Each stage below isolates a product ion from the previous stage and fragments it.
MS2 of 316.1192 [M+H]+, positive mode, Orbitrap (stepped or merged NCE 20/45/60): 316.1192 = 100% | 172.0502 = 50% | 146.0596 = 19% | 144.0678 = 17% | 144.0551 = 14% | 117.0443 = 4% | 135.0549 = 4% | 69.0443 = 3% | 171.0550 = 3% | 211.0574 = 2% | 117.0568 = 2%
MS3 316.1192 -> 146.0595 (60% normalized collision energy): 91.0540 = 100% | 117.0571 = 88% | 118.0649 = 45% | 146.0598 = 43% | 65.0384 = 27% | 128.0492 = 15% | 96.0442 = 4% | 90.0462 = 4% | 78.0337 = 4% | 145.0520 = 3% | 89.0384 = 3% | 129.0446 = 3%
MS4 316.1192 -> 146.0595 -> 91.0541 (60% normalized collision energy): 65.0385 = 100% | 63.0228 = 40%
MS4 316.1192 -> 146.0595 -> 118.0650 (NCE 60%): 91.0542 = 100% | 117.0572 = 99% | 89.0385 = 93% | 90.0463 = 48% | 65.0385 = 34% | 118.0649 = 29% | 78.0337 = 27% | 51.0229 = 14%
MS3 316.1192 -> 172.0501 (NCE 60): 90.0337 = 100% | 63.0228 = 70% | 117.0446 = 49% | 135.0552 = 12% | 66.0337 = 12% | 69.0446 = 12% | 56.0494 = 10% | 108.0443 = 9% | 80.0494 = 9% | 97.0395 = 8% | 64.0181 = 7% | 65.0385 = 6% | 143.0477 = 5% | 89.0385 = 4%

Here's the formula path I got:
C18H14N5O+ -(C9H8N2)-> C9H6N3O+
Give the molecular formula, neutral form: C18H13N5O. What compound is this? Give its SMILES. O=C(Nc1cccc2ncccc12)c1ccc(-n2cccn2)nc1.
